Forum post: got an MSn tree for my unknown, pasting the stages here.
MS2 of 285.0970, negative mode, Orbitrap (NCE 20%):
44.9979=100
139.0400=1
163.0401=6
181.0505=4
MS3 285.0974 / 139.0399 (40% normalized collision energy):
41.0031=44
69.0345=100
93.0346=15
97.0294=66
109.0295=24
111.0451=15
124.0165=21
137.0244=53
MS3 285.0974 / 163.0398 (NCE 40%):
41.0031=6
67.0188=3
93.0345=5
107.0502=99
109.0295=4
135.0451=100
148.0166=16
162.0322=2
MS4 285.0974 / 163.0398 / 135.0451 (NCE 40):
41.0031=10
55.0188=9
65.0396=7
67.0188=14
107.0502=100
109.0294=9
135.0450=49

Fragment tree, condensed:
C13H17O7-, minus C6H10O4 gives C7H7O3-
C13H17O7-, minus C4H10O4 gives C9H7O3-, minus CO gives C8H7O2-
{"adduct": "[M+HCOO]-", "formula": "C12H16O5", "np_class": "Terpenoids; Meroterpenoids", "smiles": "CC(C)(O)C1OC1C1=CC(=O)C2(C)OC2C1O", "name": "Acremine I"}
